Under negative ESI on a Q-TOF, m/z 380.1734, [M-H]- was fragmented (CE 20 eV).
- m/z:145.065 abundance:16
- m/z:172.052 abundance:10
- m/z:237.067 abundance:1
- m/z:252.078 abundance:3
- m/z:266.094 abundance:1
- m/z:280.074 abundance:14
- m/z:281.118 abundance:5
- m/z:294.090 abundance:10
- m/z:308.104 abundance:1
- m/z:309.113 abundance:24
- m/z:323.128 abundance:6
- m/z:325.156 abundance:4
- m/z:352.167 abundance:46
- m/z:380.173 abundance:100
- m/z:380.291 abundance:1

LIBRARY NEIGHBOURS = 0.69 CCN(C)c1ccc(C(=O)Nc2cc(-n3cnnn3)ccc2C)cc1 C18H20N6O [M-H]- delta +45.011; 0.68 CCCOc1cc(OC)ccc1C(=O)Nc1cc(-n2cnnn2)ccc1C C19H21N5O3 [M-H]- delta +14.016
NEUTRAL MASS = 381.1801
FORMULA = C20H23N5O3
GROUPS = amide, benzene ring
SMILES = CCCOc1ccc(C(=O)Nc2cc(-n3cnnn3)ccc2C)cc1OCC
